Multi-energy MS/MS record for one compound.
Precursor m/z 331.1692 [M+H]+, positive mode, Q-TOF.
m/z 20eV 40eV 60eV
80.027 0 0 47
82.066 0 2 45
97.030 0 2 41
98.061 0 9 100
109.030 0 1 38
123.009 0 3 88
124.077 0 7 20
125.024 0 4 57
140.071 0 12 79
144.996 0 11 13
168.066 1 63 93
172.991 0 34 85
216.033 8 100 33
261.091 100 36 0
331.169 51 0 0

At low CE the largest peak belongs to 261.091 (C10H17N2O4S+); by high CE, 98.061 (C5H8NO+) is largest.
- Which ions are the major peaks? 261.091 C10H17N2O4S+, 216.033 C8H10NO4S+, 172.991 C6H5O4S+, 144.996 C5H5O3S+, 124.077 C7H10NO+, 109.030 C6H5O2+, 98.061 C5H8NO+, 82.066 C5H8N+
- Which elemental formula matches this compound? C15H26N2O4S
- In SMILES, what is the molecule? CCN(C(=O)c1cc(S(=O)(=O)N(C)C)c(C)o1)C(C)C(C)C
